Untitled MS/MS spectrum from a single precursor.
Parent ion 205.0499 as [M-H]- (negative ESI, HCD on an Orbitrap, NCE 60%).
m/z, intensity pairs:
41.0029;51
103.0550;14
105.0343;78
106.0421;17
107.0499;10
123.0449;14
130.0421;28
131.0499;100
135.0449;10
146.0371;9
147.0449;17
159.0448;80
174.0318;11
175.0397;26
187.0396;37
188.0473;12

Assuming [M-H]-, what neutral mass results? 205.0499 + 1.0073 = 206.0572 Da.
5 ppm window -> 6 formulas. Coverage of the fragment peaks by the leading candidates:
C6H11ClN4O2 +0.6 ppm, 10%
C5H11N4O3P +1.5 ppm, 27%
C9H12F2OS -2.5 ppm, 50%
C12H11FS +3.0 ppm, 3%
C11H10O4 -3.6 ppm, 100%
Discriminating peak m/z 159.0448: C11H10O4 explains as C10H7O2-; C9H12F2OS has no candidate.
C11H10O4 explains the most fragment signal, so it is taken as the formula (-3.6 ppm, 7 rings plus double bonds).
Explained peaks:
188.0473 C11H8O3-, loss of HO
187.0396 C11H7O3-, loss of water (H2O)
175.0397 C10H7O3-, loss of formaldehyde (CH2O)
174.0318 C10H6O3-, loss of CH3O
159.0448 C10H7O2-, loss of CH2O2
147.0449 C9H7O2-, loss of C2H2O2
135.0449 C8H7O2-, loss of C3H2O2
131.0499 C9H7O-, loss of C2H2O3
130.0421 C9H6O-, loss of C2H3O3
Bond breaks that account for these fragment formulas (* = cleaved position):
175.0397 *c1cc2c(C)cc(O)cc2c(=O)o1
174.0318 *c1cc2c(C)cc(O)cc2c(=O)o1
159.0448 *c1cc(C)c2cc(*)oc(=O)c2c1
Best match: Cc1cc(O)cc2c(=O)oc(CO)cc12 [C11H10O4]
